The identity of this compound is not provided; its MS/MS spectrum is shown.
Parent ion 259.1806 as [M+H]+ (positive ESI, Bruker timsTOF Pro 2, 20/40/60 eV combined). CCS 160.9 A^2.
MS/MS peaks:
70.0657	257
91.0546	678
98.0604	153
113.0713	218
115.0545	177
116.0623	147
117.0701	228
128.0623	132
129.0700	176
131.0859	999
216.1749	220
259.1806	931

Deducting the [M+H]+ adduct from the precursor gives 259.1806 - 1.0073 = 258.1733 Da.
Formula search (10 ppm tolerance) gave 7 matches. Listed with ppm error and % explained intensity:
C16H22N2O +0.4 ppm, 100%
C6H20F2N8O +2.0 ppm, 25%
C9H19FN8 +6.4 ppm, 71%
In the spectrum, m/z 216.1749 is attributed to C15H22N+ from C16H22N2O, which C9H19FN8 cannot reproduce.
Selected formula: C16H22N2O (error +0.4 ppm, RDBE 7).
How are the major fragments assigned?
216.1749 C15H22N+, loss of isocyanic acid (CHNO)
131.0859 C10H11+, loss of C6H12N2O
129.0700 C10H9+, loss of C6H14N2O
117.0701 C9H9+, loss of C7H14N2O
115.0545 C9H7+, loss of C7H16N2O
113.0713 C5H9N2O+, loss of C11H14
98.0604 C5H8NO+, loss of C11H15N
91.0546 C7H7+, loss of C9H16N2O; benzyl/tropylium
70.0657 C4H8N+, loss of C12H15NO; pyrrolinium (proline/pyrrolidine immonium)
Bond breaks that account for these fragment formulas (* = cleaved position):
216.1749 *N1CCCC1CC1CCCc2ccccc21
131.0859 *C1CCCc2ccccc21
129.0700 *C1CCCc2ccccc21
117.0701 *CCCc1ccccc1*
So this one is 2-[(1,2,3,4-tetrahydronaphthalen-1-yl)methyl]pyrrolidine-1-carboxamide, C16H22N2O, with SMILES NC(=O)N1CCCC1CC1CCCc2ccccc21.
